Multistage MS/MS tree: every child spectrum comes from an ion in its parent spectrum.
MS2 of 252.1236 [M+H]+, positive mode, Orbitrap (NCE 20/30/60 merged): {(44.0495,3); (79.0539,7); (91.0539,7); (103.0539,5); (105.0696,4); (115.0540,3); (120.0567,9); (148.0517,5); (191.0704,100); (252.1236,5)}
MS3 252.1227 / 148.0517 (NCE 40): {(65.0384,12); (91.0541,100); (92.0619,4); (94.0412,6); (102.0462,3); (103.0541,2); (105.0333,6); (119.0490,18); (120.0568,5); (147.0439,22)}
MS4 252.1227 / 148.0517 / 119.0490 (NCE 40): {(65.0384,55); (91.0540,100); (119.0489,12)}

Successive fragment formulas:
C13H18NO4+, minus C4H10NO2 gives C9H8O2+, minus CHO gives C8H7O+
FORMULA: C13H17NO4
CLASS: Benzene and substituted derivatives / Benzoic acids and derivatives
SMILES: C=CCc1cc(OC)c(O)c(C(=O)NCCO)c1
NAME: Alibendol
